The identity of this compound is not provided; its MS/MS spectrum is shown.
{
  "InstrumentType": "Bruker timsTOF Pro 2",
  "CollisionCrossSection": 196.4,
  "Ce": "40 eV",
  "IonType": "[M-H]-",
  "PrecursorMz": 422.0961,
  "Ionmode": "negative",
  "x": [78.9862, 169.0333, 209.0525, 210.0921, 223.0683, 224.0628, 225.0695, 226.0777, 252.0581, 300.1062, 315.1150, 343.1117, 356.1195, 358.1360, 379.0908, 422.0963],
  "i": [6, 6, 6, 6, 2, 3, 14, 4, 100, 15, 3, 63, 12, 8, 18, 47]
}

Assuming [M-H]-, what neutral mass results? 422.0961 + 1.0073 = 423.1034 Da.
Mass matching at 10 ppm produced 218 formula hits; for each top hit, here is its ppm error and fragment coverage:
C17H21N5O4S2 -0.3 ppm, 100%
C15H15F2N9O2S -0.9 ppm, 100%
C17H18F5N3O2S -1.4 ppm, 100%
C12H22ClN9O2S2 +1.7 ppm, 100%
C22H18FN3O3S -4.5 ppm, 100%
In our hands C22H18FN3O3S and C17H21N5O4S2 covered the product ions equally; we went with C22H18FN3O3S (-4.5 ppm, RDBE 15).
MS2 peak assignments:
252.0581 C14H7FN3O-, loss of C8H10O2S
226.0777 C13H9FN3-, loss of C9H8O3S
209.0525 C13H6FN2-, loss of C9H11NO3S
169.0333 C8H9O2S-, loss of C14H8FN3O
78.9862 CH3O2S-, loss of C21H14FN3O
ID: c1(-c2ccc(NC(=O)c3cc(S(C)(=O)=O)ccc3C)cc2)nc2c(F)cccc2[nH]1  FORMULA: C22H18FN3O3S
